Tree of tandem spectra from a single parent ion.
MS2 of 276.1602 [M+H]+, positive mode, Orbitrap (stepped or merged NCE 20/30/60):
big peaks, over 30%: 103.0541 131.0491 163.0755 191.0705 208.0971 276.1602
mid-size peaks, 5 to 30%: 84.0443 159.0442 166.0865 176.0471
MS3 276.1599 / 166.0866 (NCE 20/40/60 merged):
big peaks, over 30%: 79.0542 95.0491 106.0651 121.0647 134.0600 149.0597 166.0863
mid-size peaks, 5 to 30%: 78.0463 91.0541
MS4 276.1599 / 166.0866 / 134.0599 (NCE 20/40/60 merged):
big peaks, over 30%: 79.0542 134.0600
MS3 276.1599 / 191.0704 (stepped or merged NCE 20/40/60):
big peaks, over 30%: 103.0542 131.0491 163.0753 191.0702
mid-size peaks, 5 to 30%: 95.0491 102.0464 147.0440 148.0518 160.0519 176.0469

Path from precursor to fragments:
C16H22NO3+, minus C7H10O gives C9H12NO2+, minus CH4O gives C8H8NO+
C16H22NO3+, minus C5H11N gives C11H11O3+
formula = C16H21NO3
smiles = COc1ccc(C2CNC(=O)C2)cc1OC1CCCC1
name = Rolipram
